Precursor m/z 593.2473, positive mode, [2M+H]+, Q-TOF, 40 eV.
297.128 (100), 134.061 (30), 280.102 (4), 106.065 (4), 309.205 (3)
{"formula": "C14H20N2O3S", "groups": "amide, sulfone, tertiary amine, benzene ring", "smiles": "CC1CCS(=O)(=O)CCN1Cc1ccc(C(N)=O)cc1"}
